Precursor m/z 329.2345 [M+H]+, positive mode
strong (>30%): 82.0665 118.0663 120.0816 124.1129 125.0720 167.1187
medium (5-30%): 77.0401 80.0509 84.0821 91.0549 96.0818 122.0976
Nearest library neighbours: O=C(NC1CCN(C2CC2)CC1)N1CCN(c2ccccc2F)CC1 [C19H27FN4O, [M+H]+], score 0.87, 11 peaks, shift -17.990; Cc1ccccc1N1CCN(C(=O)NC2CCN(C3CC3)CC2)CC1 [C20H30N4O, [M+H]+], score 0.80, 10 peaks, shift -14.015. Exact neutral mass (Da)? 328.2263. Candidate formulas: C17H33N2O2P (-2.3 ppm), C19H28N4O (+2.8 ppm), C14H28F4N4 (+6.7 ppm); 13 CHNOPSFCl formulas within 10 ppm. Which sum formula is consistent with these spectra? C19H28N4O. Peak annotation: 167.1187 C9H15N2O+; 125.0720 C6H9N2O+; 124.1129 C8H14N+; 120.0816 C8H10N+; 82.0665 C5H8N+. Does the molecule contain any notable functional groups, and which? tertiary amine, aniline nitrogen, urea, benzene ring, piperidine, piperazine. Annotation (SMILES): C=CCN1CCC(NC(=O)N2CCN(c3ccccc3)CC2)CC1. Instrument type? Bruker timsTOF Pro 2. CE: 60 eV. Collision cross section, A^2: 187.7.
